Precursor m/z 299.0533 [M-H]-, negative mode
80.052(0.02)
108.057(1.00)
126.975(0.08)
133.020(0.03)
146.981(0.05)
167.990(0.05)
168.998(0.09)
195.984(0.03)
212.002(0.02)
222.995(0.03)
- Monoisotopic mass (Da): 300.0589
- Candidate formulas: C10H21O4PS2 (-4.4 ppm), C12H11ClF2N4O (+5.4 ppm), C9H15ClF2N4OS (-5.8 ppm), C8H13F5O6 (-8.8 ppm); 62 CHNOPSFCl formulas within 10 ppm
- MolecularFormula: C12H11ClF2N4O
- Main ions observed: 146.981 C6H2ClF2-, 126.975 C6HClF-, 108.057 C5H6N3-
- Name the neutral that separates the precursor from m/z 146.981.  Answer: C6H8N4O
- How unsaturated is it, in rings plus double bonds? 8
- Which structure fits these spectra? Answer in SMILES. CC(C)(NC(=O)c1cc(F)c(Cl)cc1F)c1nnc[nH]1
- Which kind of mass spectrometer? Bruker timsTOF Pro 2
- Collision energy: 40 eV
- CCS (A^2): 165.4
